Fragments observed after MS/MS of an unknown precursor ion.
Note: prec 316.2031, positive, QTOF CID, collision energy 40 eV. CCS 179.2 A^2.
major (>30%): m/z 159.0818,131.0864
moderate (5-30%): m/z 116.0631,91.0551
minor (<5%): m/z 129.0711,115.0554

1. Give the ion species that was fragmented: [M+H]+
2. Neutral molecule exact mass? 315.1947
3. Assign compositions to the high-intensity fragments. 159.0818 C11H11O+; 131.0864 C10H11+; 91.0551 C7H7+
4. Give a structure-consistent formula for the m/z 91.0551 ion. C7H7+
5. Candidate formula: C18H25N3O2
6. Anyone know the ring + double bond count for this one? 8
7. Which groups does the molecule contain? amide; urea; benzene ring; piperidine
8. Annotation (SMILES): CNC(=O)NC1CCN(C(=O)c2ccc(C)c3c2CCC3)CC1
9. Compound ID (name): 3-methyl-1-[1-(7-methyl-2,3-dihydro-1H-indene-4-carbonyl)piperidin-4-yl]urea
